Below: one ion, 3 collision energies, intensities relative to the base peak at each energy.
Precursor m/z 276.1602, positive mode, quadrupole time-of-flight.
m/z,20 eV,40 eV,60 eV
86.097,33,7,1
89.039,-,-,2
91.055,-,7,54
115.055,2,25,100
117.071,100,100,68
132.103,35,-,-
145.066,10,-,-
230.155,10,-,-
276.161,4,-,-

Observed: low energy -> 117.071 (C9H9+) base peak; high energy -> 115.055 (C9H7+) base peak.
Q: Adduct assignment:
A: [M+H]+
Q: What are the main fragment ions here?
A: 230.155 C15H20NO+; 132.103 C6H14NO2+; 117.071 C9H9+; 115.055 C9H7+; 91.055 C7H7+; 86.097 C5H12N+
Q: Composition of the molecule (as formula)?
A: C16H21NO3
Q: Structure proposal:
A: CC(C)CC(NC(=O)C1Cc2ccccc2C1)C(=O)O
